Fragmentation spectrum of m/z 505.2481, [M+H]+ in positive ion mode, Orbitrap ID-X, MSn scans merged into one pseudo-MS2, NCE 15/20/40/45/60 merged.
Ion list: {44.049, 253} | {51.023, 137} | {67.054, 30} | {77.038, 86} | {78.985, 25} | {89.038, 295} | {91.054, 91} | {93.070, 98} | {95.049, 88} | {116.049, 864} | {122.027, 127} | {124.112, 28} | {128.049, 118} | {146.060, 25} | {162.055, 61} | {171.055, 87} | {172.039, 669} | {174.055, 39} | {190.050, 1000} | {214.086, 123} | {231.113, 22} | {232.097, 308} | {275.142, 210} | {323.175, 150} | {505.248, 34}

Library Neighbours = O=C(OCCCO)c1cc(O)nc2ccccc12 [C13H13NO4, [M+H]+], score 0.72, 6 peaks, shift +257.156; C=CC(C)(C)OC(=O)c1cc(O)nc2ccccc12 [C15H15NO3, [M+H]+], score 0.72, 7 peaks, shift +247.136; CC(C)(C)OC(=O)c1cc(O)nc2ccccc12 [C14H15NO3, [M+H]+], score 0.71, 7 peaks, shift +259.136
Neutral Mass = 504.2406
Formula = C25H36N4O5S
Rdbe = 10
Groups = amide; alcohol; tertiary amine; sulfonamide; benzene ring; pyridine; piperidine
Smiles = CC(C)n1c(=O)c(C(=O)NC2CC3CCC(C2)N3CC(O)CN(C)S(C)(=O)=O)cc2ccccc21
Name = Velusetrag
